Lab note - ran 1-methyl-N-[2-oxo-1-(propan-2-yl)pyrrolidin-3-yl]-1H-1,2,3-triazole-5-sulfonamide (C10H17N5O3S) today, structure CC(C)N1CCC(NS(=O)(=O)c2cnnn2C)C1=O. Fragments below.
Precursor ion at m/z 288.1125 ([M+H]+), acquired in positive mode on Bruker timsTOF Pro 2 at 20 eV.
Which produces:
82.040 999 C3H4N3+
84.056 62 C3H6N3+
117.996 150 C3H4NO2S+
126.116 48
127.124 75
141.104 49 C7H13N2O+
143.119 185 C7H15N2O+
147.024 100 C4H7N2O2S+
153.104 38
155.119 203
180.151 56
189.070 647 C7H13N2O2S+
196.146 39
205.065 105 C7H13N2O3S+
288.113 747 C10H18N5O3S+
